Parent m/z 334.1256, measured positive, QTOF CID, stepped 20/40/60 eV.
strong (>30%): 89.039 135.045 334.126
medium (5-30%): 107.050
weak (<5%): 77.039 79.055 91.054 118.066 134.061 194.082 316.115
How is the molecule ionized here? [M+H]+
Molecular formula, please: C18H17F2NO3
Chemical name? 5-(2,5-difluorophenyl)-1-[3-(hydroxymethyl)benzoyl]pyrrolidin-3-ol
Write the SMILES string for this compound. O=C(c1cccc(CO)c1)N1CC(O)CC1c1cc(F)ccc1F
